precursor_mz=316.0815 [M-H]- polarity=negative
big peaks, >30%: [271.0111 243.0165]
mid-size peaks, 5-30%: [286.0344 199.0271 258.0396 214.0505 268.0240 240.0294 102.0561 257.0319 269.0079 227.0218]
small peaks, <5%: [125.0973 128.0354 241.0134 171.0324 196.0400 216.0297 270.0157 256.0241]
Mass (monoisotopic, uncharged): 317.0899. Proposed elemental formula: C16H15NO6. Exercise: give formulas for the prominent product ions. 286.0344 C14H8NO6-, 268.0240 C14H6NO5-, 258.0396 C13H8NO5-, 257.0319 C13H7NO5-, 240.0294 C13H6NO4-. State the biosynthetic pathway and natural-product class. Alkaloids > Anthranilic acid alkaloids. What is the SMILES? COc1c(O)ccc2c(=O)c3c(O)cc(O)c(OC)c3n(C)c12. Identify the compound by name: buxifoliadine-H. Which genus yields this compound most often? Atalantia. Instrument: Orbitrap ID-X. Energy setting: NCE 60%.
